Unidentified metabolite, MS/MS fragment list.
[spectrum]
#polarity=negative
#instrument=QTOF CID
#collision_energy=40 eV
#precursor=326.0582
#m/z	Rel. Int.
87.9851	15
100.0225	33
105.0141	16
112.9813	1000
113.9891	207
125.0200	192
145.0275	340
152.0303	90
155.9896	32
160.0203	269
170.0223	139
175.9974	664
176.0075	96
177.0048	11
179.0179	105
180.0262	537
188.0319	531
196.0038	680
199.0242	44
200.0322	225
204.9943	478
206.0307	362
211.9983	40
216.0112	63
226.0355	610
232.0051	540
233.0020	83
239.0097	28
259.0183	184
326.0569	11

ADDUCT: [M-H]-
NEUTRAL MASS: 327.0653
PRECURSOR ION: C14H11F3N3OS-
FRAGMENTS: 180.0262 C9H4F2NO-; 170.0223 C8H3F3N-; 160.0203 C9H3FNO-; 145.0275 C7H4F3-; 125.0200 C7H3F2-
FORMULA: C14H12F3N3OS
RDBE: 9
GROUPS: amide; benzene ring; aryl fluoride
SMILES: c1cc(C(=O)NCc2nnc(C3CC3)s2)cc(F)c1C(F)F
NAME: N-[(5-cyclopropyl-1,3,4-thiadiazol-2-yl)methyl]-4-(difluoromethyl)-3-fluorobenzamide
